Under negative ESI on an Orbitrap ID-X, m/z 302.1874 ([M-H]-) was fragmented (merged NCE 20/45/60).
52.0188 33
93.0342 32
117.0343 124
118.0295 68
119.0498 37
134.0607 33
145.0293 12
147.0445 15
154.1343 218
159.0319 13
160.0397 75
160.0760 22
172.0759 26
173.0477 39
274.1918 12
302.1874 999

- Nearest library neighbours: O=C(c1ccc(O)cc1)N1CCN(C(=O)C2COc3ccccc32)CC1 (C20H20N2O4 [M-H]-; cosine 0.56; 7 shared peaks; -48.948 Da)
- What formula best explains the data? C17H25N3O2
- How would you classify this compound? Phenylpropanoids and polyketides > Coumarins and derivatives
- Annotated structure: CN(C)CCCNCCCNc1cc(=O)oc2ccccc12
